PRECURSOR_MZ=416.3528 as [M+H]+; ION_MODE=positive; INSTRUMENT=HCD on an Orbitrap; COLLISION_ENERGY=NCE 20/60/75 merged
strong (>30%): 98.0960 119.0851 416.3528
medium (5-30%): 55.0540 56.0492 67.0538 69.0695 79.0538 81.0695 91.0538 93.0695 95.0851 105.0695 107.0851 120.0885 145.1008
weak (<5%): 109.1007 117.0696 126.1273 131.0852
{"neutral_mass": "415.3450", "precursor_ion": "C27H46NO2+", "fragments": "119.0851 C9H11+, 107.0851 C8H11+, 98.0960 C6H12N+, 91.0538 C7H7+, 81.0695 C6H9+", "formula": "C27H45NO2", "rdbe": "6", "class": "Steroids and steroid derivatives / Steroidal alkaloids", "groups": "alcohol; tertiary amine; piperidine", "name": "Hupehenine", "smiles": "CC1CCC2C(C)C3CCC4C(CC5C4CC(O)C4CC(O)CCC45C)C3CN2C1", "main_family": "Liliaceae"}
